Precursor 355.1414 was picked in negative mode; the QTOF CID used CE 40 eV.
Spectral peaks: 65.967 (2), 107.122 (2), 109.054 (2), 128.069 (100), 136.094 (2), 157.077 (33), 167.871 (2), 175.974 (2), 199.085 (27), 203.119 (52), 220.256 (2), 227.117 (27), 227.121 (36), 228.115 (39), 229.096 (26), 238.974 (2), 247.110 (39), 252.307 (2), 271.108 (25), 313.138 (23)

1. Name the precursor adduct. [M-H]-
2. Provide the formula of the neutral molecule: C18H20N4O4
3. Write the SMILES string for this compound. Cc1cc(C(=O)Nc2ccc(C(=O)N3CCC(C(=O)O)CC3)cc2)n[nH]1
